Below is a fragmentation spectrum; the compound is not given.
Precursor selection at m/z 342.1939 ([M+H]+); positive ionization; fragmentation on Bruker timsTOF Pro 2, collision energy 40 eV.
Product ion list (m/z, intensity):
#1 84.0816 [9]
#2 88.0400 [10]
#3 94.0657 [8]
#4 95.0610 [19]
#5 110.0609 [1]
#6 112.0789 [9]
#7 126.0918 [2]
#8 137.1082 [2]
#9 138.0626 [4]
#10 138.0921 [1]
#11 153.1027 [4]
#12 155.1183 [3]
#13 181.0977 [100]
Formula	C18H23N5O2
Smiles	O=C(NCCn1cccn1)C1CCCN(C(=O)Nc2ccccc2)C1
